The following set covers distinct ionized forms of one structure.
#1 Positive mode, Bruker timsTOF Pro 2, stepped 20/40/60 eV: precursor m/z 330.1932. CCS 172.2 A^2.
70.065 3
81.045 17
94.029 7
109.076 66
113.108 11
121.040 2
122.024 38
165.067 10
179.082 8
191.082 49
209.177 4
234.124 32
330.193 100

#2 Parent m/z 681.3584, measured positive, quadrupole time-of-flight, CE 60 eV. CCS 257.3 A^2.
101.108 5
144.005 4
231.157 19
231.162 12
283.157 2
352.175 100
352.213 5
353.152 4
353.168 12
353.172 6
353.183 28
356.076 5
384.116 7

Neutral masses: 329.1859 from 330.1932 as [M+H]+; 329.1846 from 681.3584 as [2M+Na]+.
Question: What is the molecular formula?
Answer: C17H23N5O2
Question: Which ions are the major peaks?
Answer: from the [2M+Na]+ precursor, 352.175 C17H23N5NaO2+; 144.005 C6H3NNaO2+; 101.108 C5H13N2+
Question: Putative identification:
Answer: 3-{4-[(1-ethyl-1H-imidazol-2-yl)methyl]-1,4-diazepane-1-carbonyl}pyridin-2-ol
Question: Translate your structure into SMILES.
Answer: CCn1ccnc1CN1CCCN(C(=O)c2cccnc2O)CC1
